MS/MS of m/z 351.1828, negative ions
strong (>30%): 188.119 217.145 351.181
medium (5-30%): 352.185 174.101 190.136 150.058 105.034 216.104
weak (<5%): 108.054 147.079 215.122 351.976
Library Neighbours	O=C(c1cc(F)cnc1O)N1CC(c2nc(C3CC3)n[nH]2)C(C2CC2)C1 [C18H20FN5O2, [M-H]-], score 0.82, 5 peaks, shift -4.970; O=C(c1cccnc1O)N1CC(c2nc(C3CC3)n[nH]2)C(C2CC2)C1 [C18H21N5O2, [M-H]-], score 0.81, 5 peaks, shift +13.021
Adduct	[M-H]-
Formula	C20H24N4O2
Fragments	217.145 C12H17N4-; 188.119 C11H14N3-; 174.101 C10H12N3-
Rdbe	11
Smiles	O=C(c1ccoc1C1CC1)N1CC(c2nc(C3CC3)n[nH]2)C(C2CC2)C1
Instrument	Bruker timsTOF Pro 2
Collision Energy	40 eV
Ccs	200.9
